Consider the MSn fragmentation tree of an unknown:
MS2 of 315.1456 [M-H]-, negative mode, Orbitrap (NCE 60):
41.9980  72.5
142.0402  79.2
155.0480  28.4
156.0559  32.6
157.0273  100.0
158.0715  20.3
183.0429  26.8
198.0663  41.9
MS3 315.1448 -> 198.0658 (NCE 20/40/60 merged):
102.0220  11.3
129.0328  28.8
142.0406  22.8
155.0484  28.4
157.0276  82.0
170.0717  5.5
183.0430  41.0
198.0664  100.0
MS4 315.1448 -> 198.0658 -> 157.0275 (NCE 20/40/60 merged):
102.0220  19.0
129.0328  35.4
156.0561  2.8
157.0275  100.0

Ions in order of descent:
C16H19N4O3- -(C5H11NO2)-> C11H8N3O- -(C3H5)-> C8H3N3O-
- Provide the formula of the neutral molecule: C16H20N4O3
- Candidate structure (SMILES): N1C(=O)C(NC(=O)OC(C)(C)C)C(C)Nc2cc(C#N)ccc21
